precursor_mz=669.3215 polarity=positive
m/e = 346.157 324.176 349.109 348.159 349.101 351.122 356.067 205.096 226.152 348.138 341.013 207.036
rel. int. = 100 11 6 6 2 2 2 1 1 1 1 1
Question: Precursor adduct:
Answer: [2M+Na]+
Question: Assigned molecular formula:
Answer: C16H25N3O2S
Question: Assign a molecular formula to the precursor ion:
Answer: C32H50N6NaO4S2+
Question: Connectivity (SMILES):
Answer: CN(CCc1cccs1)C(=O)NCC1CCC(C(N)=O)CC1
Question: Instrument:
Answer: Bruker timsTOF Pro 2
Question: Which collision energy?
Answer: stepped 20/40/60 eV
Question: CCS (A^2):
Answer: 245.3
